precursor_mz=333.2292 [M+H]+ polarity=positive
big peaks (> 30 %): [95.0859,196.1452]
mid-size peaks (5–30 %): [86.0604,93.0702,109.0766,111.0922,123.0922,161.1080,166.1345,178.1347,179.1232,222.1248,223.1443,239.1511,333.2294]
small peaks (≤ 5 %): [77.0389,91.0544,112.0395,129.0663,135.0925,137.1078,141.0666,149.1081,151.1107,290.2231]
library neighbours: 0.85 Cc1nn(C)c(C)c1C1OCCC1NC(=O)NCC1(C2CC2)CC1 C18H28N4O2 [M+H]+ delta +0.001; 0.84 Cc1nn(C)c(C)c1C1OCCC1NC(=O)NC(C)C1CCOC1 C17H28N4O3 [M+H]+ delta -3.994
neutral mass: 332.2212
formula: C18H28N4O2
fragments: 223.1443 C12H19N2O2+, 196.1452 C10H18N3O+, 95.0859 C7H11+
smiles: C1(C(NC(=O)NC2CCOC2c2c(C)nn(C)c2C)C2CC2)CC1
instrument: Bruker timsTOF Pro 2
collision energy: stepped 20/40/60 eV
ccs: 184.1
